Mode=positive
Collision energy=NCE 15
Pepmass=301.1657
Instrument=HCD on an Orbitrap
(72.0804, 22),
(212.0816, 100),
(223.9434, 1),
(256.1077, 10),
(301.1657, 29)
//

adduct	[M+H]+
neutral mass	300.1586
formula	C16H20N4O2
neutral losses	C2H7N (dimethylamine or ethylamine) to 256.1077
smiles	Cc1nn2c3ccccc3n(C)c2c1C(=O)OCCN(C)C
